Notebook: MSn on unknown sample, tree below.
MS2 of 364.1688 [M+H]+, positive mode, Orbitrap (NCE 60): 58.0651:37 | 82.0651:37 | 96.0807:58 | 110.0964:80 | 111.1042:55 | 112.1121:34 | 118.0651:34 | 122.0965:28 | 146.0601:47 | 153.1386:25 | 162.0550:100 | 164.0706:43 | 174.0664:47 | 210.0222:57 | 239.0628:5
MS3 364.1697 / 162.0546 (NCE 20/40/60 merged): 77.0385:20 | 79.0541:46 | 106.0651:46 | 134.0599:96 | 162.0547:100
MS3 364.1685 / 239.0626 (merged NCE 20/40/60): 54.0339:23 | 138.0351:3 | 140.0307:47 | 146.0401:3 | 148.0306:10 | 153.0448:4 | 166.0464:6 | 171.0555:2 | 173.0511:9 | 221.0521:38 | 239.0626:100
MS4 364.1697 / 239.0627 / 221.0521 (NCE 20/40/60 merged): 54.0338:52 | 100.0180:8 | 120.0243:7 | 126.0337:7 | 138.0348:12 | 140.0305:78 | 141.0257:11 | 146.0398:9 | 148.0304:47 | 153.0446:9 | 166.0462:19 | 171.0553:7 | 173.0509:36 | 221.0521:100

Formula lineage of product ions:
C18H26N3O3S+, minus C4H15NO3 gives C14H11N2S+
FORMULA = C18H25N3O3S
SMILES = CN1CCCC2(CCN(S(=O)(=O)c3ccc4c(c3)CCC(=O)N4)C2)C1
